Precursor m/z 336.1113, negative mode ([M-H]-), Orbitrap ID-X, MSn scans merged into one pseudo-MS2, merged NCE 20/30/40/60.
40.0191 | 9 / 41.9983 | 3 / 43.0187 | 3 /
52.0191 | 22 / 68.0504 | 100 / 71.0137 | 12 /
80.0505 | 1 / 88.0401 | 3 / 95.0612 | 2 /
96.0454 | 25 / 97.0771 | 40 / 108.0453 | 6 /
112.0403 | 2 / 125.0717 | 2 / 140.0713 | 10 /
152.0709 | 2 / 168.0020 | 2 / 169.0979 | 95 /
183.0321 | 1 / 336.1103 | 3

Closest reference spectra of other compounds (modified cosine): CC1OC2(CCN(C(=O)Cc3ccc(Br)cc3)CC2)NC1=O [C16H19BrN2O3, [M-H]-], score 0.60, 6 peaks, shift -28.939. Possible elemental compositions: C14H16FN5O4 (-0.2 ppm), C16H20ClN3O3 (-2.2 ppm), C13H23NO7S (-2.8 ppm); 30 CHNOPSFCl formulas within 5 ppm. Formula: C16H20ClN3O3. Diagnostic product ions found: 41.9983 = cyanate. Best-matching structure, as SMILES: CC1OC2(CCN(C(=O)NCc3ccccc3Cl)CC2)NC1=O. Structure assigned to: N-[(2-chlorophenyl)methyl]-2-methyl-3-oxo-1-oxa-4,8-diazaspiro[4.5]decane-8-carboxamide.
